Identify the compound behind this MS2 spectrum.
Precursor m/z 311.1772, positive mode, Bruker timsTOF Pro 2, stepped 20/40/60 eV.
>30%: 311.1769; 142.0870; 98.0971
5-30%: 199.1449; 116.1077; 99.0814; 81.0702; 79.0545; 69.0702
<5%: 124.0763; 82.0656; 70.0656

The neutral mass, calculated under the [M+H]+ assumption, is 311.1772 - 1.0073 = 310.1699 Da.
Mass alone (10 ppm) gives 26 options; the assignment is C16H23FN2O3, error +2.1 ppm, RDBE 6.
Which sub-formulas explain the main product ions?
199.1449 C10H19N2O2+, loss of C6H5FO
142.0870 C7H12NO2+, loss of C9H12FNO
116.1077 C6H14NO+, loss of C10H10FNO2
99.0814 C6H11O+, loss of C10H13FN2O2
98.0971 C6H12N+, loss of C10H12FNO3
81.0702 C6H9+, loss of C10H15FN2O3
79.0545 C6H7+, loss of C10H17FN2O3
70.0656 C4H8N+, loss of C12H16FNO3; pyrrolinium (proline/pyrrolidine immonium)
69.0702 C5H9+, loss of C11H15FN2O3
Putative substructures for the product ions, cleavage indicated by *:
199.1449 *CC(C)NC(=O)N1CCC(C(C)O)C1
142.0870 *C(=O)N1CCC(C(C)O)C1
116.1077 *N1CCC(C(C)O)C1
99.0814 *CCC(C*)C(C)O
So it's CC(COc1ccc(F)cc1)NC(=O)N1CCC(C(C)O)C1, which fits C16H23FN2O3.
